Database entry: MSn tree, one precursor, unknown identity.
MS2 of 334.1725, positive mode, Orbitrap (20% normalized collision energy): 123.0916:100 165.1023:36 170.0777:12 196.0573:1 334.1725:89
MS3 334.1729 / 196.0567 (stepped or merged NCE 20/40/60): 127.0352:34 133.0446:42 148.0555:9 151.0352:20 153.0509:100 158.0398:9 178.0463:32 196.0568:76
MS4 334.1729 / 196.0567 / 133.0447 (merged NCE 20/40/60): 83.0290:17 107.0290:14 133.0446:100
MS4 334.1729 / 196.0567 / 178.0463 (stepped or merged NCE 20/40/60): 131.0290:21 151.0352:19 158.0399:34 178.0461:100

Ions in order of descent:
C18H22F2N3O+, minus C8H14N2 gives C10H8F2NO+, minus CH2FNO gives C9H6F+
C18H22F2N3O+, minus C8H14N2 gives C10H8F2NO+, minus H2O gives C10H6F2N+
{"adduct": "[M+H]+", "formula": "C18H21F2N3O", "smiles": "Cc1n[nH]c(C)c1C(C)CC(=O)N1CCc2c(F)ccc(F)c2C1"}
